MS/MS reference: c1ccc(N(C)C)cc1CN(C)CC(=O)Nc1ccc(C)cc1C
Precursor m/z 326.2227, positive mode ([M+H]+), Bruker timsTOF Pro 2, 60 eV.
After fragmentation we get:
65.0390:6 77.0389:32 79.0545:8 91.0549:100 93.0706:19 94.0657:17 104.0503:3 105.0705:10 106.0658:4 117.0583:3 118.0656:44 119.0735:35 132.0815:8 133.0895:21 134.0972:63
CCS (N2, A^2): 183.9
